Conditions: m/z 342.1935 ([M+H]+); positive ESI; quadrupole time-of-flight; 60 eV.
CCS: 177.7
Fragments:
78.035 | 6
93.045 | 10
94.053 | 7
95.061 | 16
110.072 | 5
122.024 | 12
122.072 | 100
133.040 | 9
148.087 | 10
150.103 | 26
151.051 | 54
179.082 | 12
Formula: C18H23N5O2
Smiles: CCOC(=O)c1ccc(N2CCCN(c3ccc(C)nn3)CC2)nc1
